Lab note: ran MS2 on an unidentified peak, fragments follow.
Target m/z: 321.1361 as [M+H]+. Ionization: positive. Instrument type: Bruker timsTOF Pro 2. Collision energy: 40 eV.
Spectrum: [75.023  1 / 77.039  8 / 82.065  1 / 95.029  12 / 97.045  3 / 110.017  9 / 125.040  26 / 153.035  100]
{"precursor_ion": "C15H18FN4O3+", "diagnostic_ions": "77.039 = phenyl", "formula": "C15H17FN4O3", "groups": "amide, alcohol, methoxy, benzene ring, pyrrolidine, aryl fluoride", "smiles": "C1CC(O)(Cn2ccnn2)CN1C(=O)c1cccc(OC)c1F", "name": "1-(2-fluoro-3-methoxybenzoyl)-3-[(1H-1,2,3-triazol-1-yl)methyl]pyrrolidin-3-ol"}
